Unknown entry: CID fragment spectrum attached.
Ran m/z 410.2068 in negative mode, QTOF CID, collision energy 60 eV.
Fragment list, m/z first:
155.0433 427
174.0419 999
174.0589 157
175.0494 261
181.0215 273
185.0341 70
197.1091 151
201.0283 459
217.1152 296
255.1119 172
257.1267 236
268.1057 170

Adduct [M-H]- -> M = 410.2068 + 1.0073 = 411.2141 Da
Mass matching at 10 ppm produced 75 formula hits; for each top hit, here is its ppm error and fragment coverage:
C17H30N7O3P -1.7 ppm, 93%
C21H28F3N3O2 +1.7 ppm, 100%
C19H25N9O2 +2.3 ppm, 96%
C19H33N5OS2 +3.5 ppm, 98%
Best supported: C21H28F3N3O2, mass error +1.7 ppm, RDBE 8.
The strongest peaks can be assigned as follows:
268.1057 C13H13F3N3-, loss of C8H14O2
257.1267 C13H16F3N2-, loss of C8H11NO2
255.1119 C13H14F3N2-, loss of C8H13NO2
217.1152 C13H14FN2-, loss of C8H13F2NO2
201.0283 C8H4F3N2O-, loss of C13H23NO
185.0341 C8H4F3N2-, loss of C13H23NO2
181.0215 C8H3F2N2O-, loss of C13H24FNO
175.0494 C7H6F3N2-, loss of C14H21NO2
174.0419 C7H5F3N2-, loss of C14H22NO2
Product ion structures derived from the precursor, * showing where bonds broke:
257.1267 *Nc1cc(C(F)(F)F)ccc1NC1CCCCC1
255.1119 *Nc1cc(C(F)(F)F)ccc1NC1CCCCC1
201.0283 *Nc1ccc(C(F)(F)F)cc1NC(*)=O
175.0494 *Nc1ccc(C(F)(F)F)cc1N*
All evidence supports C21H28F3N3O2 with the connectivity CC(=O)N1CCC(C(=O)Nc2cc(C(F)(F)F)ccc2NC2CCCCC2)CC1.
